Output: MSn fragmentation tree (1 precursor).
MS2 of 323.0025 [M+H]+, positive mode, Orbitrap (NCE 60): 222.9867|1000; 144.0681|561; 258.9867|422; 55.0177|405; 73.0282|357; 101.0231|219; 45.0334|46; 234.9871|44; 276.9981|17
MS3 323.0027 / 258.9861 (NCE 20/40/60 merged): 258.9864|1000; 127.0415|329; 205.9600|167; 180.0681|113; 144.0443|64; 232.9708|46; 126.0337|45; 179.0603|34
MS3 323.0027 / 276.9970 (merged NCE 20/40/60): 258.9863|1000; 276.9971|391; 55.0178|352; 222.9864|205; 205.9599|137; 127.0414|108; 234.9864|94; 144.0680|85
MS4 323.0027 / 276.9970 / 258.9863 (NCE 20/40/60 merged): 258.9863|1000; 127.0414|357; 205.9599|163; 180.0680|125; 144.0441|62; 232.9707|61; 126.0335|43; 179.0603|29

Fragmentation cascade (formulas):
C13H12BrN2O3+, minus CH4O3 gives C12H8BrN2+
C13H12BrN2O3+, minus CH2O2 gives C12H10BrN2O+, minus H2O gives C12H8BrN2+
Composition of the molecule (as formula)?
C13H11BrN2O3
Give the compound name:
4-[(5-bromo-8-quinolinyl)amino]-4-oxobutanoic acid
Annotation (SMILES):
C(=O)(O)CCC(=O)Nc1ccc(Br)c2cccnc12
